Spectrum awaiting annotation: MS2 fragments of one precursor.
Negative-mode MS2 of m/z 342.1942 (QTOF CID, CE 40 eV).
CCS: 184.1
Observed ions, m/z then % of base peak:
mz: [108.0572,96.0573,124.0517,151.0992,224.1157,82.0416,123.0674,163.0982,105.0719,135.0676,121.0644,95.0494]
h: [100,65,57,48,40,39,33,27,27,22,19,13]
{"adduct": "[M-H]-", "formula": "C18H25N5O2", "smiles": "Cc1n[nH]c(C2CN(CC(=O)NCCc3ccccc3C)CCO2)n1"}
